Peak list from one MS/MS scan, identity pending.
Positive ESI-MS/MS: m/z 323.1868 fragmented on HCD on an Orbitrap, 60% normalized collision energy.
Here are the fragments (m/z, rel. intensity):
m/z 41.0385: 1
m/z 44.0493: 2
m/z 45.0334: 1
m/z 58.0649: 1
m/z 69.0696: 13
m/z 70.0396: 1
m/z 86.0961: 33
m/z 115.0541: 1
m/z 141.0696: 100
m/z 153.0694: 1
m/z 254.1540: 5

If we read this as [M+H]+, the neutral should be 323.1868 - 1.0073 = 322.1795 Da.
Filtering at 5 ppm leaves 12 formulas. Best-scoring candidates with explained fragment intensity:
C19H22N4O +0.5 ppm, 100%
C9H20F2N10O +1.7 ppm, 100%
C11H26N6O3S +2.5 ppm, 36%
C16H23FN4O2 -3.0 ppm, 100%
C17H27N2O2P -4.6 ppm, 96%
Candidate C19H22N4O preferred (+0.5 ppm, RDBE 11); candidates such as C9H20F2N10O achieve the same coverage only with more heteroatom kinds.
Going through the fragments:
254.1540 C17H20NO+, loss of C2H3N3
141.0696 C11H9+, loss of C8H14N4O
86.0961 C5H12N+, loss of C14H11N3O
69.0696 C5H9+, loss of C14H14N4O
Substructure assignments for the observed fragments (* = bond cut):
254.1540 *CC(NC(=O)Cc1cccc2ccccc12)C(C)C
141.0696 *Cc1cccc2ccccc12
86.0961 *CC(N*)C(C)C
69.0696 *CC(*)C(C)C
The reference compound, CC(C)C(Cn1ccnn1)NC(=O)Cc1cccc2ccccc12, has the formula C19H22N4O.
